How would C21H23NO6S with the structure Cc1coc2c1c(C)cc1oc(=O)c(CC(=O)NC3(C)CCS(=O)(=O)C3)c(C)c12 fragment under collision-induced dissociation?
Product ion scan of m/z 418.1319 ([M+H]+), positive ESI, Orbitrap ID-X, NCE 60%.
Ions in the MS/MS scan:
58.0648(19.0) "C3H8N+"
70.0648(2.2) "C4H8N+"
185.0958(2.6) "C13H13O+"
213.0908(46.9) "C14H13O2+"
241.0856(100.0) "C15H13O3+"
